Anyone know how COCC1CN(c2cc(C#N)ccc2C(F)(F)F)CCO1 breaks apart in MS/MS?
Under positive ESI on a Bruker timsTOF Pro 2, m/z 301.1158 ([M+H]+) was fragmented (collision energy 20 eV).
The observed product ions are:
> 30 %: 227.080 [C11H10F3N2+], 243.075 [C11H10F3N2O+], 269.090 [C13H12F3N2O+], 301.117 [C14H16F3N2O2+]
5–30 %: 193.058, 199.048 [C9H6F3N2+], 205.057 [C11H7F2N2+], 213.064 [C10H8F3N2+], 225.064 [C11H8F3N2+], 251.080 [C13H10F3N2+]
≤ 5 %: 179.042, 197.032 [C9H4F3N2+], 239.080 [C12H10F3N2+], 241.059 [C11H8F3N2O+], 281.111 [C14H15F2N2O2+]
Collision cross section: 163.8
